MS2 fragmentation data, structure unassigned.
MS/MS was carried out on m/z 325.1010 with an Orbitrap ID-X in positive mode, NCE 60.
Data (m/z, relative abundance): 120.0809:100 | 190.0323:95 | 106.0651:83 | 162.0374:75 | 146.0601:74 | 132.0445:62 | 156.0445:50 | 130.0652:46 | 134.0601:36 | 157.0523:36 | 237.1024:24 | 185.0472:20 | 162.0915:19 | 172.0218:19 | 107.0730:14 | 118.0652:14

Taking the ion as [M+H]+, the neutral mass is 325.1010 - 1.0073 = 324.0937 Da.
A 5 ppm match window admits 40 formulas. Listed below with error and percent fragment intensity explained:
C9H18FN6O2PS +1.1 ppm, 100%
C18H16N2O2S +1.5 ppm, 100%
C10H12N8O5 +2.0 ppm, 94%
C15H17FN2O3S -2.1 ppm, 97%
C8H14F2N8O2S +2.7 ppm, 100%
Parsimony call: C18H16N2O2S (+1.5 ppm, RDBE 12) beats C8H14F2N8O2S, which covers the fragments equally but needs more heteroatom kinds.
Fragment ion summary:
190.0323 C10H8NOS+, loss of C8H9NO
162.0374 C9H8NS+, loss of C9H9NO2
146.0601 C9H8NO+, loss of C9H9NOS
120.0809 C8H10N+, loss of C10H7NO2S
106.0651 C7H8N+, loss of C11H9NO2S
Confirmed: Cc1ccc(N2C(=O)CCSC23C(=O)Nc2ccccc23)cc1 (C18H16N2O2S).
